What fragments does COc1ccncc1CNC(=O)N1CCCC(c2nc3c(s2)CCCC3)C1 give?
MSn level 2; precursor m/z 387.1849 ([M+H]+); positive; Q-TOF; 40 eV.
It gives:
tall: 249.106 | medium: 92.050 / 122.060 / 165.066 / 194.100 / 206.100 / 223.127 / 251.104
CCS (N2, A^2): 184.5
